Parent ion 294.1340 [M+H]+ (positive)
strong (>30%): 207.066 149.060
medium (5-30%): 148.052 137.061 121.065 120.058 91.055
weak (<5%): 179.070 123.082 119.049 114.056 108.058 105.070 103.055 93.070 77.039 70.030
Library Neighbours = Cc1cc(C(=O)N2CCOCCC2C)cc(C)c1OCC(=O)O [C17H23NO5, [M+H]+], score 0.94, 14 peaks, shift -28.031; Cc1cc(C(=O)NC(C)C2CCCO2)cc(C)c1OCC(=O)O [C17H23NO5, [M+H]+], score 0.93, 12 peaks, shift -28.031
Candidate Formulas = C15H19NO5 (+1.4 ppm), C8H17ClFN9 (-4.2 ppm), C14H20N3O2P (-8.8 ppm); 22 CHNOPSFCl formulas within 10 ppm
Formula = C15H19NO5
Fragments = 207.066 C11H11O4+; 149.060 C9H9O2+; 148.052 C9H8O2+
Smiles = Cc1cc(C(=O)N2CCOCC2)cc(C)c1OCC(=O)O
Name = 2-[2,6-dimethyl-4-(morpholine-4-carbonyl)phenoxy]acetic acid
Instrument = Bruker timsTOF Pro 2
Collision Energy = 40 eV
Ccs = 170.0
